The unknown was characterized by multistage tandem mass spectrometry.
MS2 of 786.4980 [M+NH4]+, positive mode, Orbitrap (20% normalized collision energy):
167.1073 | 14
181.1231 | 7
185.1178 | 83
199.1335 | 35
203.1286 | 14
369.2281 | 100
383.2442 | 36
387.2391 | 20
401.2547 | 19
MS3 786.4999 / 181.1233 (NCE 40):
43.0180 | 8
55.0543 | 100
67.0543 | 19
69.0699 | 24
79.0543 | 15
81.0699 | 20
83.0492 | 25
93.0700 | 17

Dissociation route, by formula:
C41H72NO13+, minus C30H55NO11 gives C11H17O2+
Question: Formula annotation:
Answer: C41H68O13
Question: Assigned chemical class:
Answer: Tetracarboxylic acids and derivatives
Question: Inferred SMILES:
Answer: C(O)(CC)CC1CCC(C(C)C(=O)OC(C)CC2CCC(C(C)C(=O)OC(C)CC3CCC(C(C)C(=O)OC(C)CC4CCC(C(C)C(=O)O)O4)O3)O2)O1
